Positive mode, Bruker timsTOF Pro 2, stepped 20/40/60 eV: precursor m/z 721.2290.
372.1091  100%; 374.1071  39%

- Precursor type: [2M+Na]+
- Which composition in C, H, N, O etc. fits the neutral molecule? C17H20ClN3O3
- Unsaturation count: 9
